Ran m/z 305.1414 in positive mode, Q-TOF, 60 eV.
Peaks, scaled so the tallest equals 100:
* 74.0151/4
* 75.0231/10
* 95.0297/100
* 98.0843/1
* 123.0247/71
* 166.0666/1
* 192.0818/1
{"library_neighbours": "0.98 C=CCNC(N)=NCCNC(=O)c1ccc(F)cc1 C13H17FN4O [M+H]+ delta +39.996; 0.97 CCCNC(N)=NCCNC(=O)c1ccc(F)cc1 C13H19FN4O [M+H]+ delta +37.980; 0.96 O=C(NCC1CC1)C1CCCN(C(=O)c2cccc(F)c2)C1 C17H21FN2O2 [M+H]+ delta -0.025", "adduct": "[M+H]+", "candidate_formulas": "C9H23Cl2FN6 (-1.3 ppm), C15H17FN4O2 (+1.9 ppm), C12H23F3O3S (+7.0 ppm); 34 CHNOPSFCl formulas within 10 ppm", "formula": "C15H17FN4O2", "fragments": "123.0247 C7H4FO+; 95.0297 C6H4F+; 75.0231 C6H3+", "smiles": "c1cc(F)cc(C(=O)N2CCN(Cc3nc(C)no3)CC2)c1"}
